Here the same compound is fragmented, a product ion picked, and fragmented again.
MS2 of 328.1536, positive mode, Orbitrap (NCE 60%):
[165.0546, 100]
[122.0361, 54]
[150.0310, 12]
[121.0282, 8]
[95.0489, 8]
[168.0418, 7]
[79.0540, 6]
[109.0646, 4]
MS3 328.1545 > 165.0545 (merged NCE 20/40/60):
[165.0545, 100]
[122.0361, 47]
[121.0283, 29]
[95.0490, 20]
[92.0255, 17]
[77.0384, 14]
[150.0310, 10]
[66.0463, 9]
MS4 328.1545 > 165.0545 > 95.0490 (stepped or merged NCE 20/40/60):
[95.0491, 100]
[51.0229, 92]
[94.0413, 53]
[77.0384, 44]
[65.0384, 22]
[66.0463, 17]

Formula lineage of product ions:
C19H22NO4+ -(C10H13NO)-> C9H9O3+ -(C3H2O2)-> C6H7O+
{"adduct": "[M+H]+", "formula": "C19H21NO4", "smiles": "COc1cccc(C(=O)NCC2Cc3ccccc3CO2)c1OC"}
